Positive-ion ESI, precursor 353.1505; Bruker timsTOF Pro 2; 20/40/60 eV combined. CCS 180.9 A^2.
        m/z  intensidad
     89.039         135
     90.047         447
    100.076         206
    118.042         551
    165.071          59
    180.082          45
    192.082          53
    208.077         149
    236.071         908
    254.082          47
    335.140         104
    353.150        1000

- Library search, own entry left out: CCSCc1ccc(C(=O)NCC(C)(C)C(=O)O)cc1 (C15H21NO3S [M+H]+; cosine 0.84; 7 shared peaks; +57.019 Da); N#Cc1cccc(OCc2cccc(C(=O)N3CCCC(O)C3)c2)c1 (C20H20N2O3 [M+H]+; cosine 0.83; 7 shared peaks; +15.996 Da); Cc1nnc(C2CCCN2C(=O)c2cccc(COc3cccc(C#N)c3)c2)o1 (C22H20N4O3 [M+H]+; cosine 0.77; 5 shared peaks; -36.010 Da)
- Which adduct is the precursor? [M+H]+
- Formula: C20H20N2O4
- Substructures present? amide, alcohol, nitrile, benzene ring, pyrrolidine
- Assigned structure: N#Cc1ccccc1OCc1cccc(C(=O)N2CC(O)CC2CO)c1
